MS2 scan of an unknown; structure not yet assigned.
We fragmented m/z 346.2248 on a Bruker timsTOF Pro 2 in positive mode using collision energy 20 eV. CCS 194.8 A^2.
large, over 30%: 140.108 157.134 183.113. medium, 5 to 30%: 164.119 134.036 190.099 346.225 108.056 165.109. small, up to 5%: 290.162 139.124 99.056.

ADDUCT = [M+H]+
NEUTRAL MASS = 345.2165
PRECURSOR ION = C18H28N5O2+
FRAGMENTS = 183.113 C9H15N2O2+; 164.119 C9H14N3+; 157.134 C8H17N2O+; 140.108 C8H14NO+; 134.036 C6H4N3O+
FORMULA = C18H27N5O2
RDBE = 8
GROUPS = lactam; nitrile; urea
SMILES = c1c(C#N)cc(NC(=O)NCCN2CCCCCC2=O)n1C(C)(C)C
